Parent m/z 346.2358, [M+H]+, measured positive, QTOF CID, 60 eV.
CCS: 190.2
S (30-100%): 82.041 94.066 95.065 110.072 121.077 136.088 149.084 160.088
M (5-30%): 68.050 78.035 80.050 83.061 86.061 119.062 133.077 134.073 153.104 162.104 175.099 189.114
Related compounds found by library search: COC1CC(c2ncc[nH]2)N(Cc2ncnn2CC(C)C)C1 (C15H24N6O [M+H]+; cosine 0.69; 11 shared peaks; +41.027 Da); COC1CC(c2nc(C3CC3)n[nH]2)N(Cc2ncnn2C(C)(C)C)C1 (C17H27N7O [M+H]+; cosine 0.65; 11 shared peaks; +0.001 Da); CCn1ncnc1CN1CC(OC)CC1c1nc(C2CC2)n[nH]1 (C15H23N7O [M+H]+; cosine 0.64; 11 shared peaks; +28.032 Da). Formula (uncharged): C17H27N7O. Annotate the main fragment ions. 136.088 C7H10N3+, 121.077 C7H9N2+, 110.072 C5H8N3+. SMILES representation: COC1CC(c2nc(C3CC3)n[nH]2)N(Cc2cn(C(C)(C)C)nn2)C1.
